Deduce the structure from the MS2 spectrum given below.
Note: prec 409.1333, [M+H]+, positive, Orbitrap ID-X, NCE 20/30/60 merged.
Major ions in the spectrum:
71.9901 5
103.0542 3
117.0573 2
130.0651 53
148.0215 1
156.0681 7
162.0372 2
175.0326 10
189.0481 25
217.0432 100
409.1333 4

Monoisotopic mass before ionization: 408.1256
Assign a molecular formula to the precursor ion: C21H21N4O3S+
Exercise: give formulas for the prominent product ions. 217.0432 C11H9N2OS+, 189.0481 C10H9N2S+, 175.0326 C9H7N2S+
Q: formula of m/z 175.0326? C9H7N2S+
Mass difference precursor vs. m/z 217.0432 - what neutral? C10H12N2O2
What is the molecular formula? C21H20N4O3S
Which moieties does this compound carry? methoxy, thioether, benzene ring, imidazole
Structure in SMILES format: CCOc1ccc(-c2noc(CSc3nccn3-c3ccccc3)n2)cc1OC
